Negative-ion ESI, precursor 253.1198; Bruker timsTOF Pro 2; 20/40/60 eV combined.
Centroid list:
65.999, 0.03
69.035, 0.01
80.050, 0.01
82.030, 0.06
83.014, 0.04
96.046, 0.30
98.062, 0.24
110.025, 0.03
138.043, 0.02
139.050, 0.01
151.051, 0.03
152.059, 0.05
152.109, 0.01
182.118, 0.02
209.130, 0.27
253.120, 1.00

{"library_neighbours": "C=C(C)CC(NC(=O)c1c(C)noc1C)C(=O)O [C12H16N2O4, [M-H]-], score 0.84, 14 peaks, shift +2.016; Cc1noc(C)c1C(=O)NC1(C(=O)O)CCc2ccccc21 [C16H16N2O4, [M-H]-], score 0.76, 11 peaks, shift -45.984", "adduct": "[M-H]-", "candidate_formulas": "C12H18N2O4 (+1.7 ppm), C13H14N6 (-3.6 ppm), C10H23O5P (-4.9 ppm), C7H19ClN6O2 (+5.0 ppm); 15 CHNOPSFCl formulas within 10 ppm", "formula": "C12H18N2O4", "groups": "carboxylic acid; amide", "smiles": "CCC(C)C(NC(=O)c1c(C)noc1C)C(=O)O"}
